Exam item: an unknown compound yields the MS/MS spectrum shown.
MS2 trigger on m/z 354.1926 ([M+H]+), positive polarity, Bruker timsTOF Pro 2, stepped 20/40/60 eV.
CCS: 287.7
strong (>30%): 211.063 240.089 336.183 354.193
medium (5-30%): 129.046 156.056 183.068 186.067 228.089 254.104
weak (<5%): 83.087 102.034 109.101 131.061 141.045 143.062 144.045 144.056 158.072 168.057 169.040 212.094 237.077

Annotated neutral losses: H2O (water) to 336.183. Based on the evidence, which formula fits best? C19H23N5O2. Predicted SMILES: O=c1[nH]c(NCC(O)C2CCCCC2)nc2c1cnn2-c1ccccc1. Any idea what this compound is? 6-[(2-cyclohexyl-2-hydroxyethyl)amino]-1-phenyl-1H,4H,5H-pyrazolo[3,4-d]pyrimidin-4-one.
